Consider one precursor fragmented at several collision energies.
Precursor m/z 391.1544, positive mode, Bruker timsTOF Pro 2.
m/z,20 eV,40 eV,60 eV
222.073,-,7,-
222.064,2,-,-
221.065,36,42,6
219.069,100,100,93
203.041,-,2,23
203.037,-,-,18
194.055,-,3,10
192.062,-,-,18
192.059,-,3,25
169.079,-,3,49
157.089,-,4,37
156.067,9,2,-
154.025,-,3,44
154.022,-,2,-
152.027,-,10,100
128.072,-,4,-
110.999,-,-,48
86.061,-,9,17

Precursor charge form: [M+H]+. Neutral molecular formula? C19H23ClN4O3. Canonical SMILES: CC(=O)N1CC(O)CC1C(=O)NC(C)c1cnn(-c2ccc(Cl)cc2)c1C.
